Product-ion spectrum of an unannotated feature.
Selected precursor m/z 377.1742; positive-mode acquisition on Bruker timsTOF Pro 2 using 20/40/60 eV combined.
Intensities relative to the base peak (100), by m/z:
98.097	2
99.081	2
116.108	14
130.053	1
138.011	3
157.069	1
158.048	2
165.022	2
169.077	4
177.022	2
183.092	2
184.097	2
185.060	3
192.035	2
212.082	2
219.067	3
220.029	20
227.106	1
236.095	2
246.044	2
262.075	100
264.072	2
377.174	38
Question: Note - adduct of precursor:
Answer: [M+H]+
Question: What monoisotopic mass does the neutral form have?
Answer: 376.1666
Question: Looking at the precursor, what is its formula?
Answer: C19H26ClN4O2+
Question: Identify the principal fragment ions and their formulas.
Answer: 262.075 C13H13ClN3O+; 220.029 C10H7ClN3O+; 169.077 C11H9N2+; 116.108 C6H14NO+
Question: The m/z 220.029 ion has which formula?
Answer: C10H7ClN3O+
Question: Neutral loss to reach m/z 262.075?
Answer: C6H13NO
Question: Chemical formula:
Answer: C19H25ClN4O2
Question: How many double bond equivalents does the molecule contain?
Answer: 9
Question: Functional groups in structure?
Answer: alcohol, urea, benzene ring, pyrrolidine, pyrazole, aryl chloride
Question: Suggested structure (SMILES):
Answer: CC(C)c1c(NC(=O)N2CCCC2(C)CO)cnn1-c1ccccc1Cl
